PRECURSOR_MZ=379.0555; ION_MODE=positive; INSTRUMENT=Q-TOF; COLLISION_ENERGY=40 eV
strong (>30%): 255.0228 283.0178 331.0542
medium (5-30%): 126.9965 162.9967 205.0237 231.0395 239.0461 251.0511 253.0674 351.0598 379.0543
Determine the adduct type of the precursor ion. [M+H]+. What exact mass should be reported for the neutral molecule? 378.0474. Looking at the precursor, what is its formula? C20H12FN2O3S+. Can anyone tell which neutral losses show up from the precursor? CO (carbon monoxide) to 351.0598. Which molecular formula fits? C20H11FN2O3S. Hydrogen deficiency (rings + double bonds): 16. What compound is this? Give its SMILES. O=C1c2oc3ccccc3c(=O)c2C(c2ccccc2F)N1c1nccs1.
